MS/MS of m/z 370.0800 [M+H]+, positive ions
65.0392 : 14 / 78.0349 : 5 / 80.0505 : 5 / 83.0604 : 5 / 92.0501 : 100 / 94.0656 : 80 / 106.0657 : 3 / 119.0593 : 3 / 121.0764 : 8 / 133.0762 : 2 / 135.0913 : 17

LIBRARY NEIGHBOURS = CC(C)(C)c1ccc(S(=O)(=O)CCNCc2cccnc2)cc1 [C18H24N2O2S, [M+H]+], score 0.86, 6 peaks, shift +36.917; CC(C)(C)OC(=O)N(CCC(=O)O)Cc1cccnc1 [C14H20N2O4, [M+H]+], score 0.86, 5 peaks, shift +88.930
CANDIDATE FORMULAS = C19H10F3N3O2 (+0.6 ppm), C16H17ClFN3O2S (+3.6 ppm), C9H18ClF2N3O8 (-6.3 ppm), C10H17F5N3O2PS (+7.6 ppm); 141 CHNOPSFCl formulas within 10 ppm
FORMULA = C16H17ClFN3O2S
FRAGMENTS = 135.0913 C8H11N2+; 121.0764 C7H9N2+; 94.0656 C6H8N+; 83.0604 C4H7N2+
SMILES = O=S(=O)(c1cc(F)ccc1Cl)N1CCN(Cc2cccnc2)CC1
INSTRUMENT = Bruker timsTOF Pro 2
COLLISION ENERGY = 60 eV
CCS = 180.7
